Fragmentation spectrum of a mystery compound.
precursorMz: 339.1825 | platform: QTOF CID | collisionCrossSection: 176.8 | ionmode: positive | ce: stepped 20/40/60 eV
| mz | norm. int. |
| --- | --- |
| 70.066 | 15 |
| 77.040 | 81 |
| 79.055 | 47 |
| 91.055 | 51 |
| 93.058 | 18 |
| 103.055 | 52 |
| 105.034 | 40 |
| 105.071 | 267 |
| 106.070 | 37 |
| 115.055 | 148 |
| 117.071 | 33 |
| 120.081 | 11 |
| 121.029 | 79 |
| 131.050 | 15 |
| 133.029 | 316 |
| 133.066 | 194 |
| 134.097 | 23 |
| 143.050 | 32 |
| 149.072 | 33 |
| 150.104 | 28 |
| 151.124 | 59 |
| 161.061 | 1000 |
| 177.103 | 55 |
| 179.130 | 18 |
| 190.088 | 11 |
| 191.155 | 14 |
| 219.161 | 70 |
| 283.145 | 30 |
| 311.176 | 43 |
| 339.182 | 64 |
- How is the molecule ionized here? [M+H]+
- Neutral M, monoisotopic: 338.1743
- Assign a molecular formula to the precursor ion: C19H23N4O2+
- Peak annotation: 161.061 C10H9O2+; 133.029 C8H5O2+; 105.071 C8H9+
- Composition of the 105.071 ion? C8H9+
- Precursor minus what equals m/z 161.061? C9H14N4
- Informative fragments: 105.034 = benzoyl, 77.040 = phenyl
- What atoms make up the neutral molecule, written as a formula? C19H22N4O2
- Determine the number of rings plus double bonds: 11
- Detected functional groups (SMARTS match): amide, benzene ring, pyrrolidine
- Which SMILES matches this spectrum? N1(C(=O)c2ccccc2OCC=C)CCC(n2cc(C3CC3)nn2)C1
- Library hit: 4-cyclopropyl-1-{1-[2-(prop-2-en-1-yloxy)benzoyl]pyrrolidin-3-yl}-1H-1,2,3-triazole
